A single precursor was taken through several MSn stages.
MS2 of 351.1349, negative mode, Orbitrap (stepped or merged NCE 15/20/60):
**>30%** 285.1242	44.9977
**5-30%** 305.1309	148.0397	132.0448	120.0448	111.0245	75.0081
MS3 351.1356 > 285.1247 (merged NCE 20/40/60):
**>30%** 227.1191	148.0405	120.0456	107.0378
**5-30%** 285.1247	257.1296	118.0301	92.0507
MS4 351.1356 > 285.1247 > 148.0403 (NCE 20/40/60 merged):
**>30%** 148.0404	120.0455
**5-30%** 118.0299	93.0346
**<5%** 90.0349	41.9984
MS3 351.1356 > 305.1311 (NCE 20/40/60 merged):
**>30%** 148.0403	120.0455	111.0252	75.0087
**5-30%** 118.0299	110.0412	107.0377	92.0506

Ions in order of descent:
C17H20FN2O5- -(CH3FO2)-> C16H17N2O3- -(C8H11NO)-> C8H6NO2-
C17H20FN2O5- -(CH2O2)-> C16H18FN2O3-
ADDUCT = [M+HCOO]-
FORMULA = C16H19FN2O3
SMILES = Cn1cccc1C(O)CCNC(=O)COc1ccccc1F
